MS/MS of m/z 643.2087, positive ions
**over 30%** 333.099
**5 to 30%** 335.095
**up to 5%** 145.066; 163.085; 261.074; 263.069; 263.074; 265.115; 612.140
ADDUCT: [2M+Na]+
FORMULA: C15H19ClN2O3
SMILES: CC(C(=O)O)N1CCN(C(=O)Cc2ccccc2Cl)CC1
NAME: 2-{4-[2-(2-chlorophenyl)acetyl]piperazin-1-yl}propanoic acid
INSTRUMENT: Bruker timsTOF Pro 2
COLLISION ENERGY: stepped 20/40/60 eV
CCS: 230.5
